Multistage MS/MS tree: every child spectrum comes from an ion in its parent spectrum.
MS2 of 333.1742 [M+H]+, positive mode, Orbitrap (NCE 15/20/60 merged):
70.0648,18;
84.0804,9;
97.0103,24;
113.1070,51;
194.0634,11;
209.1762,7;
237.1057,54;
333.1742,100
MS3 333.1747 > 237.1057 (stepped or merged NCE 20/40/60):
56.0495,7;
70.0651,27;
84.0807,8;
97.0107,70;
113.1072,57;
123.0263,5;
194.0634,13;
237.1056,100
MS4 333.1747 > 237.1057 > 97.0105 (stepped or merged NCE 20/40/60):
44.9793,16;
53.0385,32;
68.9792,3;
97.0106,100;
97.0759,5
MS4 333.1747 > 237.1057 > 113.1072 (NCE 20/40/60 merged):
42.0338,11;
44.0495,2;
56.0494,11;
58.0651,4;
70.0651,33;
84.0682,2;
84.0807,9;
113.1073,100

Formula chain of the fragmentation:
C17H25N4OS+ -(C5H8N2)-> C12H17N2OS+ -(C7H12N2O)-> C5H5S+
C17H25N4OS+ -(C5H8N2)-> C12H17N2OS+ -(C6H4OS)-> C6H13N2+
FORMULA	C17H24N4OS
SMILES	Cc1cc(C)n(CCN2CCN(C(=O)Cc3cccs3)CC2)n1
